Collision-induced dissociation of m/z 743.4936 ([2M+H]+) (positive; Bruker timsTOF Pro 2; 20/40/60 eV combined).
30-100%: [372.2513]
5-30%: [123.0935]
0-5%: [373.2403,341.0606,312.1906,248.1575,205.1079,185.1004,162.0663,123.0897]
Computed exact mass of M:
371.2434
Ion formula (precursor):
C38H59N14O2+
Assign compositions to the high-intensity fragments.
372.2513 C19H30N7O+, 123.0935 C7H11N2+
What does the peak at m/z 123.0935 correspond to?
C7H11N2+
So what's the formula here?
C19H29N7O
SMILES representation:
c1nc(CNC2CCN(c3nc(C(=O)NC)nc(C)c3C)C2)cn1C(C)C
